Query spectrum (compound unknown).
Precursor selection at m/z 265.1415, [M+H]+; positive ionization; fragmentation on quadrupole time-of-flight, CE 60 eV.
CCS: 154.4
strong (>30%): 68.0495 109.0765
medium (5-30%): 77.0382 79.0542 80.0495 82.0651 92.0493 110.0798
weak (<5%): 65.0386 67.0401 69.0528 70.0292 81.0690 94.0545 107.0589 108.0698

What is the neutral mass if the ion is [M+H]+? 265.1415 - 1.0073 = 264.1342 Da.
Within 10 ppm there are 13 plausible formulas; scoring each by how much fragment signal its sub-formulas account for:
C8H17FN6O3 -1.5 ppm, 90%
C11H16N6O2 +2.8 ppm, 97%
C9H21N4O3P -3.4 ppm, 90%
Going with C11H16N6O2 here - most fragments fit it, +2.8 ppm off, RDBE 7.
Interpretation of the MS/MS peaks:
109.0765 C6H9N2+, loss of C5H8N4O2
92.0493 C6H6N+, loss of C5H11N5O2
80.0495 C5H6N+, loss of C6H11N5O2
Fragment-to-structure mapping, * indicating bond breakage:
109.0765 *Cn1nc(C)cc1C
In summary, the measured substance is Cc1cc(C)n(Cc2nc(C(C)NC(N)=O)no2)n1, of composition C11H16N6O2.
